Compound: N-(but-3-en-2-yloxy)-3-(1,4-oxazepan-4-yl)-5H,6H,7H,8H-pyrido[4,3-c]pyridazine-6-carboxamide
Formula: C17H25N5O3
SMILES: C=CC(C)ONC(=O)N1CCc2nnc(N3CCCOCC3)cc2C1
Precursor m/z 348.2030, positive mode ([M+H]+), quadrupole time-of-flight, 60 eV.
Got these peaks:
> 30 %:
233.1400 175.0982 161.0825
5–30 %:
232.1322 207.1363 205.1088 189.1137 188.1061 174.0909 173.0830 162.0921 160.0798 148.0823 134.0718 133.0662 107.0608
